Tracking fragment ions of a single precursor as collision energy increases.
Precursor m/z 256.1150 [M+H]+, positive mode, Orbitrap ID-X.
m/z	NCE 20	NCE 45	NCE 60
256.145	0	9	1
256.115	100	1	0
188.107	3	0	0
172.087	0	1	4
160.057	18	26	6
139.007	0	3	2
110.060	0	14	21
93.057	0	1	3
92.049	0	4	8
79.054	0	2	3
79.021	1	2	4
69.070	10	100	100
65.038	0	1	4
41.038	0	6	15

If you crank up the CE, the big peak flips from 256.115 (C13H16F2NO2+) to 69.070 (C5H9+).
{"formula": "C13H15F2NO2", "smiles": "O=C(Nc1ccc(OC(F)F)cc1)C1CCCC1"}
